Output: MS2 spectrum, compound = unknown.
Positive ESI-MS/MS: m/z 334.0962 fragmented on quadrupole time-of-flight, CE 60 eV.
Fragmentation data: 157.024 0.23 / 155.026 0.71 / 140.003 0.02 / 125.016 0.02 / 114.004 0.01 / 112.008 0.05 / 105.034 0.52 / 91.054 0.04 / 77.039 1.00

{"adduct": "[M+H]+", "formula": "C16H16ClN3O3", "smiles": "c1c(C(=O)NCc2ccc(OC)c(Cl)c2)nc(C2CC2)[nH]c1=O"}
